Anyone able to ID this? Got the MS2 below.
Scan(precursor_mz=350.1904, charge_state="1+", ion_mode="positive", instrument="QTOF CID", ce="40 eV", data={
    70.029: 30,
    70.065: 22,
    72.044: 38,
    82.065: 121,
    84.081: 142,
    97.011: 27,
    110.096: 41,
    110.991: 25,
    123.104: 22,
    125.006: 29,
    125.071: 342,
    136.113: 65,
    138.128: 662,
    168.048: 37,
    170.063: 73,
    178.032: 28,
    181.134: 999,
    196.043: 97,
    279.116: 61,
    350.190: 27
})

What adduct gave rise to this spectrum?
[M+H]+
Based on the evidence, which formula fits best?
C18H27N3O2S
Connectivity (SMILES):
C=C(C)CN1CCC(NC(=O)N2CCOC(c3cccs3)C2)CC1
